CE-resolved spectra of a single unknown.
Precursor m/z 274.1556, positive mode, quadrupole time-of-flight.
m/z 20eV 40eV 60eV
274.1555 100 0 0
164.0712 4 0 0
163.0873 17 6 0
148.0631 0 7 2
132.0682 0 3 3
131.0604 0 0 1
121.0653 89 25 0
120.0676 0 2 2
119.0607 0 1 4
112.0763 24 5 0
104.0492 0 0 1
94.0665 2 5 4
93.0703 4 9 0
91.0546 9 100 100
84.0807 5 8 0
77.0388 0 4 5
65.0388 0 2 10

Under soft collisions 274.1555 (C15H20N3O2+) leads; under hard collisions 91.0546 (C7H7+) leads.
Q: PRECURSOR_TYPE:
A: [M+H]+
Q: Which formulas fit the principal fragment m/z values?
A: 163.0873 C9H11N2O+, 121.0653 C8H9O+, 91.0546 C7H7+, 65.0388 C5H5+
Q: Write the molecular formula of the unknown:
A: C15H19N3O2
Q: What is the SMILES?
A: O(C)c1ccccc1Cc1noc(C2CCNCC2)n1
